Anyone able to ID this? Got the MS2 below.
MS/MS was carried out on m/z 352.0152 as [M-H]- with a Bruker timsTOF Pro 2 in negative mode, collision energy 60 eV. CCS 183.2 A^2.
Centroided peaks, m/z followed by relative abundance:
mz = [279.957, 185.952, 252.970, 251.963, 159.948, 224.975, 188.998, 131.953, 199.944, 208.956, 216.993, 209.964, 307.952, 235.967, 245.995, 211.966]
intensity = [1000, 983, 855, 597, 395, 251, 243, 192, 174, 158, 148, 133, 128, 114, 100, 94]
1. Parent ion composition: C16H12Cl2NO4-
2. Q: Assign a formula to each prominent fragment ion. 279.957 C12H4Cl2NO3-; 199.944 C8H2Cl2O2-; 185.952 C7H2Cl2NO-; 159.948 C6H2Cl2O-; 131.953 C5H2Cl2-
3. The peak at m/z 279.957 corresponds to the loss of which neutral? C4H8O
4. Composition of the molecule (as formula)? C16H13Cl2NO4
5. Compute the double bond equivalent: 10
6. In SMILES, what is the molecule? c1c(C(=O)Nc2ccc3c(c2)OCCO3)cc(Cl)c(OC)c1Cl
7. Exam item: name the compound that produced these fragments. 3,5-dichloro-N-(2,3-dihydro-1,4-benzodioxin-6-yl)-4-methoxybenzamide
